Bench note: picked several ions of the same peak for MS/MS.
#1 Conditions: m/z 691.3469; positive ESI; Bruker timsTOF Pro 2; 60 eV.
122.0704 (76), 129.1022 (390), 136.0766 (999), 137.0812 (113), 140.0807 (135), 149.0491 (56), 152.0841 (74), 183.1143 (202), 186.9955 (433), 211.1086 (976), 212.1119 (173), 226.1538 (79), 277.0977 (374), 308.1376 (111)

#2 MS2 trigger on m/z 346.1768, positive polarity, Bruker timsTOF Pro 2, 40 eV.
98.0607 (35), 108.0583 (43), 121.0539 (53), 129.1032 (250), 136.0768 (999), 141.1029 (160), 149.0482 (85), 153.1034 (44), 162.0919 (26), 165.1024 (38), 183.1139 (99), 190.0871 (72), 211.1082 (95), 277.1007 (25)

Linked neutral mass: 345.1698 from 691.3469 as [2M+H]+; 345.1695 from 346.1768 as [M+H]+
- Composition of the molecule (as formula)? C18H23N3O4
- Label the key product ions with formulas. from the [2M+H]+ precursor, 211.1086 C10H15N2O3+, 183.1143 C9H15N2O2+, 149.0491 C8H7NO2+, 136.0766 C8H10NO+, 129.1022 C6H13N2O+
- SMILES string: COc1ccc(N2CC(C(=O)N(C)C3CCN(C)C3=O)CC2=O)cc1
